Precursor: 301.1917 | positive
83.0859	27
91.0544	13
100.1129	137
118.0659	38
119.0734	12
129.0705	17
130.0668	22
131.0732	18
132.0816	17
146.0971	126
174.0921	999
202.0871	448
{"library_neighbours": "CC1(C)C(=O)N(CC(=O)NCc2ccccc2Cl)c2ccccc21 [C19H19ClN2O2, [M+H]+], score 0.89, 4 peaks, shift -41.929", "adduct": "[M+H-CH3OH]+", "candidate_formulas": "C19H28N2O3 (+1.9 ppm), C17H33O4P (-3.0 ppm), C17H25FN6 (-5.5 ppm), C19H28F4 (-6.2 ppm), C19H31ClF2 (+7.2 ppm); 18 CHNOPSFCl formulas within 10 ppm", "formula": "C19H28N2O3", "precursor_ion": "C18H25N2O2+", "fragments": "202.0871 C12H12NO2+, 174.0921 C11H12NO+, 146.0971 C10H12N+, 118.0659 C8H8N+, 100.1129 C6H14N+", "smiles": "CCC(CC)(CNC(=O)Cc1cccc(N2CCCC2=O)c1)OC", "name": "N-(2-ethyl-2-methoxybutyl)-2-[3-(2-oxopyrrolidin-1-yl)phenyl]acetamide", "instrument": "Bruker timsTOF Pro 2", "collision_energy": "40 eV", "ccs": "171.3"}
